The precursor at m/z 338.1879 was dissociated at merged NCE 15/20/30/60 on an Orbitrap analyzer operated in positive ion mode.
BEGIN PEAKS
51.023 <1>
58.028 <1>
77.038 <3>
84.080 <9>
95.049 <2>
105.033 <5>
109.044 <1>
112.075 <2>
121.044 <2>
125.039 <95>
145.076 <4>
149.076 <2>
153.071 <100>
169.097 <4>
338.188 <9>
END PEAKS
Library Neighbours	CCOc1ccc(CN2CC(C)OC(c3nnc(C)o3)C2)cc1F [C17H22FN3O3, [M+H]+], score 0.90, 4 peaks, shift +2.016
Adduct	[M+H]+
Neutral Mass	337.1802
Formula	C17H24FN3O3
Smiles	CCOc1ccc(CNC(=O)N2CCCC(C(=O)NC)C2)cc1F
